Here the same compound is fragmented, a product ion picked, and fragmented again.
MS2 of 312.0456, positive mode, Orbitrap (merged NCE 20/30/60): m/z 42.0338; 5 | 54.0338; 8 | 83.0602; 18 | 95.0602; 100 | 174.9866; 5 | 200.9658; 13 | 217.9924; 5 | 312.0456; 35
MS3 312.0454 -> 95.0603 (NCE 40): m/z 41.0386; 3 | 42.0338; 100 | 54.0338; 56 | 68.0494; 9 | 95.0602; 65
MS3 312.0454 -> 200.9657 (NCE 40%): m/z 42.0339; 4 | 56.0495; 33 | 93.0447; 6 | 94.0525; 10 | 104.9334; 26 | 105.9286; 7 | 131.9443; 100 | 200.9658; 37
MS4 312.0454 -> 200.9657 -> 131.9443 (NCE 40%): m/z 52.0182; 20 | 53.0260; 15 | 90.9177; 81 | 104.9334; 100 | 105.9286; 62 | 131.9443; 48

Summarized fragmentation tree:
C11H15BrN5O+ -(C6H8BrN3O)-> C5H7N2+
C11H15BrN5O+ -(C5H9N3)-> C6H6BrN2O+
{"adduct": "[M+H]+", "formula": "C11H14BrN5O", "smiles": "Cc1nn(C)c(C(=O)NCc2cnn(C)c2)c1Br"}
